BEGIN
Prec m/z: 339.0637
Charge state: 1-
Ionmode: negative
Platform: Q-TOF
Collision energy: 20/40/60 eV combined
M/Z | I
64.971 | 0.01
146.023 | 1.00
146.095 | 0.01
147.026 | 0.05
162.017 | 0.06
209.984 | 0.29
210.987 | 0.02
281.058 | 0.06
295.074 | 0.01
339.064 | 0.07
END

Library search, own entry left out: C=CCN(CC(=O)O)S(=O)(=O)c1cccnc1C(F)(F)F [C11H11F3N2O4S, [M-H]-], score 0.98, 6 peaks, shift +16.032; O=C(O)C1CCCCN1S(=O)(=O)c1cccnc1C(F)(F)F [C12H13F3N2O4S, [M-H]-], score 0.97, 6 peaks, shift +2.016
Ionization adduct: [M-H]-
Top-ranked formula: C12H15F3N2O4S
Fragment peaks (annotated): 281.058 C10H12F3N2O2S-, 209.984 C6H3F3NO2S-, 146.023 C6H3F3N-
What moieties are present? carboxylic acid; sulfonamide; pyridine; trifluoromethyl
Common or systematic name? 2-[N-(butan-2-yl)-2-(trifluoromethyl)pyridine-3-sulfonamido]acetic acid
Assigned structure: CCC(C)N(CC(=O)O)S(=O)(=O)c1cccnc1C(F)(F)F
